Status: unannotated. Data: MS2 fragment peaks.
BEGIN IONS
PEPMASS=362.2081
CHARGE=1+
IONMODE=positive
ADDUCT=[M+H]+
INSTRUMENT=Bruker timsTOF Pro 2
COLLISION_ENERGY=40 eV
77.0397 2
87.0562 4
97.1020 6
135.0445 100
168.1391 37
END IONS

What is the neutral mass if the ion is [M+H]+? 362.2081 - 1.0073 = 361.2008 Da.
My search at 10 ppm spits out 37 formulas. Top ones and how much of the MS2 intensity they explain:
C12H27N9O2S -0.1 ppm, 100%
C19H27N3O4 +1.8 ppm, 100%
C13H28N7O3P +4.7 ppm, 100%
C15H23N9O2 +9.3 ppm, 100%
Coverage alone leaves C19H27N3O4 and C15H23N9O2 tied. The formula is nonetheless C19H27N3O4 (+1.8 ppm, RDBE 8).
Which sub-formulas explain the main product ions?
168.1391 C10H18NO+, loss of C9H10N2O3
135.0445 C8H7O2+, loss of C11H21N3O2; methylenedioxybenzyl or methoxybenzoyl
97.1020 C7H13+, loss of C12H15N3O4
87.0562 C3H7N2O+, loss of C16H21NO3
Solution: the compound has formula C19H27N3O4 and SMILES O=C(CC1CCCCC1)NCCNC(=O)NCc1ccc2c(c1)OCO2.
